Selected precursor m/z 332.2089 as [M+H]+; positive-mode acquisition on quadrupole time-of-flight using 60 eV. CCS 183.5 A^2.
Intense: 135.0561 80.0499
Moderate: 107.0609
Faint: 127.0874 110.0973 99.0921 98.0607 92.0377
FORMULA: C17H25N5O2
GROUPS: amide; lactam; tertiary amine; aniline nitrogen; pyridine; piperidine
SMILES: N(C)c1ccc(C(=O)NC2CCN(C3CCN(C)C3=O)CC2)cn1
